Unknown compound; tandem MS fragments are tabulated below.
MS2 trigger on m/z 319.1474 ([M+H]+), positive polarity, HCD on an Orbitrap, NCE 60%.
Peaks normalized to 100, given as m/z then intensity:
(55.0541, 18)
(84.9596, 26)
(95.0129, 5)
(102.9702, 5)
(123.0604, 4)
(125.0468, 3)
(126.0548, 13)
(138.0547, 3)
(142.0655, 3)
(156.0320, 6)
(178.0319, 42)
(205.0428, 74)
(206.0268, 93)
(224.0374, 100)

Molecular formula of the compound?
C17H22N2O2S
Molecular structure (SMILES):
Cc1sc2ccn(C)c(=O)c2c1C(=O)NC1CCCCCC1
Proposed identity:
N-CYCLOHEPTYL-2,5-DIMETHYL-4-OXO-4H,5H-THIENO[3,2-C]PYRIDINE-3-CARBOXAMIDE
